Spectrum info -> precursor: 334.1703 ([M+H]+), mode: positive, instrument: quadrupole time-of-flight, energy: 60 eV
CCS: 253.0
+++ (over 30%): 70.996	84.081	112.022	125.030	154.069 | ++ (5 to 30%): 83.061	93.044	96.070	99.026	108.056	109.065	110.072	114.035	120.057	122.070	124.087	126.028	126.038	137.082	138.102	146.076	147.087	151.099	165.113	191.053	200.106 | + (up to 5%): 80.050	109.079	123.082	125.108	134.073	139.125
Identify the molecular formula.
C16H23N5OS
Any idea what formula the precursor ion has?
C16H24N5OS+
Major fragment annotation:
154.069 C8H12NS+; 125.030 C6H7NS+; 112.022 C5H6NS+
Sum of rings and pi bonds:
8
Tentative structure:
CCCCc1nc(CN2CCN(c3cnn(C)c3)C(=O)C2)cs1
Common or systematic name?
4-[(2-butyl-1,3-thiazol-4-yl)methyl]-1-(1-methyl-1H-pyrazol-4-yl)piperazin-2-one
